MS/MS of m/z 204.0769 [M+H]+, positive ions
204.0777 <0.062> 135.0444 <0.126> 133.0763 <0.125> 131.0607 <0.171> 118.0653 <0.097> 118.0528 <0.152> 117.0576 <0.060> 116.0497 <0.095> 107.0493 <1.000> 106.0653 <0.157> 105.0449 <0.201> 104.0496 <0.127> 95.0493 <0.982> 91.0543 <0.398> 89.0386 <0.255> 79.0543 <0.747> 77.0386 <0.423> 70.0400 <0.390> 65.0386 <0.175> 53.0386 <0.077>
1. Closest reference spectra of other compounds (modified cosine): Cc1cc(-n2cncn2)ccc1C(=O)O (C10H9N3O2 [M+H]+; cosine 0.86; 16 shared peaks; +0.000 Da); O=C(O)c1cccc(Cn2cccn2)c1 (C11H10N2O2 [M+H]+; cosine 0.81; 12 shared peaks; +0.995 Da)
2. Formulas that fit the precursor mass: C10H9N3O2 (+0.7 ppm), C5H12F3N3S (-3.8 ppm), C7H10FN3O3 (-4.9 ppm); 5 CHNOPSFCl formulas within 5 ppm
3. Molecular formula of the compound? C10H9N3O2
4. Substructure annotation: carboxylic acid, benzene ring
5. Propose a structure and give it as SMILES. c1cc(-n2cncn2)c(C)cc1C(=O)O
6. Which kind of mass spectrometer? Orbitrap ID-X
7. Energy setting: 60% (normalized)
